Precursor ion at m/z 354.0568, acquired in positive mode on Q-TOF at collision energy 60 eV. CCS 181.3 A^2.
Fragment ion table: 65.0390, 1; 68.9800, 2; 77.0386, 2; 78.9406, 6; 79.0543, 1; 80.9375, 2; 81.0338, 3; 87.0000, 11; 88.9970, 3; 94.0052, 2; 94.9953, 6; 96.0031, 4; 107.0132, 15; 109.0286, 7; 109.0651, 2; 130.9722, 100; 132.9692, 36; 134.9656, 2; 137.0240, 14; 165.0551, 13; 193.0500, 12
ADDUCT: [M+H]+
FORMULA: C16H16ClNO4S
SMILES: COc1cc(C(=O)N(C)Cc2ccc(Cl)s2)cc2c1OCCO2
